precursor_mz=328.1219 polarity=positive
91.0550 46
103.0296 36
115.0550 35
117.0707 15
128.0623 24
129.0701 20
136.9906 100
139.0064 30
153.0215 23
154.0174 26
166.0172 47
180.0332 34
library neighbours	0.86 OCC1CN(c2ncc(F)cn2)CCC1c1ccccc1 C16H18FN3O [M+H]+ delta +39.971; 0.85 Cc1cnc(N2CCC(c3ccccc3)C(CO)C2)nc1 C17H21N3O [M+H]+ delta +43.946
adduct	[M+H]+
formula	C18H18ClN3O
precursor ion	C18H19ClN3O+
smiles	c1ccc(C2CCN(c3ncc(C#N)cc3Cl)CC2CO)cc1
instrument	Bruker timsTOF Pro 2
collision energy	60 eV
ccs	177.5
